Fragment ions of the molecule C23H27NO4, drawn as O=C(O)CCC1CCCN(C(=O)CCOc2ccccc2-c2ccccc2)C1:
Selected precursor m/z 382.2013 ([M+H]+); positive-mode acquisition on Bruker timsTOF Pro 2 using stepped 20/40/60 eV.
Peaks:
79.055: 4 <C6H7+>, 81.071: 9 <C6H9+>, 95.086: 18 <C7H11+>, 96.081: 39 <C6H10N+>, 123.081: 9 <C8H11O+>, 138.092: 19 <C8H12NO+>, 140.107: 76 <C8H14NO+>, 153.070: 4 <C12H9+>, 155.086: 9 <C12H11+>, 158.118: 28 <C8H16NO2+>, 165.070: 5 <C13H9+>, 166.086: 8 <C9H12NO2+>, 183.081: 6 <C13H11O+>, 184.134: 4 <C10H18NO2+>, 194.118: 4 <C11H16NO2+>, 212.129: 100 <C11H18NO3+>, 225.092: 4 <C15H13O2+>, 382.202: 92 <C23H28NO4+>
